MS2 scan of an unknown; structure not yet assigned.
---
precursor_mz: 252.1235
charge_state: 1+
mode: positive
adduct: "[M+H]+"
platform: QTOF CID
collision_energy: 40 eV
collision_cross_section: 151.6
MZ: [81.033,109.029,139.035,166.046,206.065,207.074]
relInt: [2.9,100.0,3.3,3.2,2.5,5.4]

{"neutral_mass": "251.1158", "formula": "C13H17NO4", "rdbe": "6", "smiles": "Cc1ccoc1C(=O)N(CC(C)C(=O)O)C1CC1"}
